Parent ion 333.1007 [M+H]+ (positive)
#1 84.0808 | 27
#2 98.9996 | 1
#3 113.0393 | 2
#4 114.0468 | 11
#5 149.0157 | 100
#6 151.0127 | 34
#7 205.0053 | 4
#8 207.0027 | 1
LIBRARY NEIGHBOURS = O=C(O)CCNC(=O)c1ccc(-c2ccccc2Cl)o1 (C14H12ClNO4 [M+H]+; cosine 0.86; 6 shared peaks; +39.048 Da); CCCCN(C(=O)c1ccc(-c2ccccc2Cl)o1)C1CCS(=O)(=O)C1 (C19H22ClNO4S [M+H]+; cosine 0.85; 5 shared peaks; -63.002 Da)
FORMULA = C17H17ClN2O3
PRECURSOR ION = C17H18ClN2O3+
RDBE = 10
SMILES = O=C(NC1CCCCNC1=O)c1ccc(-c2ccccc2Cl)o1
INSTRUMENT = Bruker timsTOF Pro 2
COLLISION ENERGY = 60 eV
CCS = 177.6
